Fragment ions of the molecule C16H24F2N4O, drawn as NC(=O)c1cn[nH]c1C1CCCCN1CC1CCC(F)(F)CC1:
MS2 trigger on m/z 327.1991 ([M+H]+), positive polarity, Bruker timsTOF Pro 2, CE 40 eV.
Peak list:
mass & I [%] & ion \\
84.0813 & 6 & C5H10N+ \\
113.0765 & 6 & C7H10F+ \\
133.0763 & 14 & C8H9N2+ \\
135.0558 & 3 & C7H7N2O+ \\
135.0921 & 12 & C8H11N2+ \\
142.1030 & 6 & C8H13FN+ \\
151.0870 & 4 & C8H11N2O+ \\
161.0713 & 58 & C9H9N2O+ \\
178.0979 & 24 & C9H12N3O+ \\
182.1343 & 4 & C11H17FN+ \\
202.1406 & 33 & C11H18F2N+ \\
216.1562 & 100 & C12H20F2N+ \\
290.1669 & 4 & C16H21FN3O+ \\
307.1932 & 5 & C16H24FN4O+ \\
310.1731 & 8 & C16H22F2N3O+ \\
327.1995 & 34 & C16H25F2N4O+ \\
Ion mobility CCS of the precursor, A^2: 175.8
